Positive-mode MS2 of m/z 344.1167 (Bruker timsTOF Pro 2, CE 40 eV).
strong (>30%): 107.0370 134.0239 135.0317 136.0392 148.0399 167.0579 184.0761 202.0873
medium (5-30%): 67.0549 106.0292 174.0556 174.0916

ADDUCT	[M+H]+
NEUTRAL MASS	343.1090
FORMULA	C15H21NO6S
PRECURSOR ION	C15H22NO6S+
SMILES	CCOC(CS(=O)(=O)Nc1c(O)cccc1C(=O)OC)C1CC1
